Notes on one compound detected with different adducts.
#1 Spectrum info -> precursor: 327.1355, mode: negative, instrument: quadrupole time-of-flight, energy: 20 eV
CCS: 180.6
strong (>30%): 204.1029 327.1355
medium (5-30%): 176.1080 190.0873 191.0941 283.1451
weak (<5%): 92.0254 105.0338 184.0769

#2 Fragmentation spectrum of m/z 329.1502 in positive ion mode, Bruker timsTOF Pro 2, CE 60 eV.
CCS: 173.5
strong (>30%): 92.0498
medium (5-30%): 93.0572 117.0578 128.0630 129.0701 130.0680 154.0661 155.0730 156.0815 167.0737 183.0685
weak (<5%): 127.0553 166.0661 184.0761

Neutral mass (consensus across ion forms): 328.1428 from 327.1355 as [M-H]-; 328.1429 from 329.1502 as [M+H]+
1. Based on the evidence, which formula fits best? C18H20N2O4
2. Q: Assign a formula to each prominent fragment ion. from the [M+H]+ precursor, 167.0737 C12H9N+; 156.0815 C11H10N+; 154.0661 C11H8N+; 93.0572 C6H7N+; 92.0498 C6H6N+
3. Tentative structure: CCCC(NC(=O)c1cccc(OCc2cccnc2)c1)C(=O)O
